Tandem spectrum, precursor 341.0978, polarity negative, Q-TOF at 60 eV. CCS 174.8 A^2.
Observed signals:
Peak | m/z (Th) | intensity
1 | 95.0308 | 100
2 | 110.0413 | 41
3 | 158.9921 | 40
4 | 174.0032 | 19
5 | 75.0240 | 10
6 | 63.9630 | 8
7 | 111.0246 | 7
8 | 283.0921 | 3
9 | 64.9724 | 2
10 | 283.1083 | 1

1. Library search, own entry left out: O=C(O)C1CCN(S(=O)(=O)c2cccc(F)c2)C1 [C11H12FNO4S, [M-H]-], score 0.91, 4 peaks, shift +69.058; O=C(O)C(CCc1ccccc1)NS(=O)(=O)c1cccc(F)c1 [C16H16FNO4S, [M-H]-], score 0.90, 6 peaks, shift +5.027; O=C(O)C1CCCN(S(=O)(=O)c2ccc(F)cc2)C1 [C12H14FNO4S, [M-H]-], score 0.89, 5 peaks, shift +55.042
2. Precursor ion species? [M-H]-
3. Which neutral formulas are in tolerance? C15H19FN2O4S (+0.4 ppm), C8H14ClF3N10 (+2.1 ppm), C10H19F5N2O3S (+4.2 ppm), C10H14N8O6 (+4.2 ppm), C17H17F3O4 (-8.2 ppm); 86 CHNOPSFCl formulas within 10 ppm
4. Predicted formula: C15H19FN2O4S
5. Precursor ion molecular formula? C15H18FN2O4S-
6. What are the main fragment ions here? 283.0921 C13H16FN2O2S-; 174.0032 C6H5FNO2S-; 158.9921 C6H4FO2S-; 95.0308 C6H4F-; 75.0240 C6H3-; 63.9630 O2S-
7. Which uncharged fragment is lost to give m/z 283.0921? C2H2O2
8. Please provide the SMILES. O=C1OCCC1N1CCCC(NS(=O)(=O)c2cccc(F)c2)C1
